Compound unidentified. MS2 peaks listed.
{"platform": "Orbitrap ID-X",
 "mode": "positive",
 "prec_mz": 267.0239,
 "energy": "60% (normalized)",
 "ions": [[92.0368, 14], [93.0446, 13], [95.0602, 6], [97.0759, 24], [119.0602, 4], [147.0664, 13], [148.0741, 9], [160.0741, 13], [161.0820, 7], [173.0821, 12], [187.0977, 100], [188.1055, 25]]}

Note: [M+H]+ assumed; M = 267.0239 - 1.0073 = 266.0166 Da.
Elemental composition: C10H11BrN4, -0.3 ppm, RDBE 7.
Peak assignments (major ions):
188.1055 C10H12N4+, loss of a bromine radical (Br)
187.0977 C10H11N4+, loss of hydrogen bromide (BrH)
173.0821 C9H9N4+, loss of CH3Br
161.0820 C8H9N4+, loss of C2H3Br
160.0741 C8H8N4+, loss of C2H4Br
148.0741 C7H8N4+, loss of C3H4Br
147.0664 C7H7N4+, loss of C3H5Br
93.0446 C5H5N2+, loss of C5H7BrN2
92.0368 C5H4N2+, loss of C5H8BrN2
Confirmed: Brc1c[nH]c(-c2nnc3n2CCCC3)c1 (C10H11BrN4).
